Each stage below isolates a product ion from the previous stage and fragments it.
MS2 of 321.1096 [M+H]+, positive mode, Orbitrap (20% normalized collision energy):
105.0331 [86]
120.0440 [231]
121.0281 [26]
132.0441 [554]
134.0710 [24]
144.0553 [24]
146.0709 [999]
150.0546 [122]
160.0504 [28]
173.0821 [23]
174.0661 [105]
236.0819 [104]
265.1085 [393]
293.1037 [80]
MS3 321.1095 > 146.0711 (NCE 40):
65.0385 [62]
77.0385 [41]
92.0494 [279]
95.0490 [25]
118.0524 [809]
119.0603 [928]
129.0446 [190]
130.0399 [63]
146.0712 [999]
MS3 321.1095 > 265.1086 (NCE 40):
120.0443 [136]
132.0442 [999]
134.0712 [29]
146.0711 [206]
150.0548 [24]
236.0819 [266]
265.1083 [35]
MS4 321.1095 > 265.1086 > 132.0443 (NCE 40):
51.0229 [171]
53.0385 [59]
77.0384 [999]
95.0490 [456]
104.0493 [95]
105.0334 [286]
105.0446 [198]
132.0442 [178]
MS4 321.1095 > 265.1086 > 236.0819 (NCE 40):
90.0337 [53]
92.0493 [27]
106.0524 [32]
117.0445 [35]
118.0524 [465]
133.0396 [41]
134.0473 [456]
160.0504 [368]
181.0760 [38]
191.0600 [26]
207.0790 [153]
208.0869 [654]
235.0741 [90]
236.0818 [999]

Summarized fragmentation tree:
C16H13N6O2+ -(C8H5N3O2)-> C8H8N3+
C16H13N6O2+ -(CN2O)-> C15H13N4O+ -(CH3N)-> C14H10N3O+
Formula	C16H12N6O2
Smiles	O=C(Cn1nnc2ccccc2c1=O)Nc1nc2ccccc2[nH]1
Name	N-(1H-benzimidazol-2-yl)-2-(4-oxo-1,2,3-benzotriazin-3(4H)-yl)acetamide
